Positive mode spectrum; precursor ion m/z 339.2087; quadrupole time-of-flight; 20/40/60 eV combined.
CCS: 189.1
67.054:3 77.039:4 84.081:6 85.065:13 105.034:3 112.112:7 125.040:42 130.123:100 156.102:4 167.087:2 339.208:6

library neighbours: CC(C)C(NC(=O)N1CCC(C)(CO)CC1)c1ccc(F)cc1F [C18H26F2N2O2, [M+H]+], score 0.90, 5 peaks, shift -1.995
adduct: [M+H]+
formula: C18H27FN2O3
fragments: 130.123 C7H16NO+; 125.040 C7H6FO+; 85.065 C5H9O+
diagnostic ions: 77.039 = phenyl
smiles: CCN(CC1CCCO1)C(=O)NCc1ccc(OC(C)C)c(F)c1
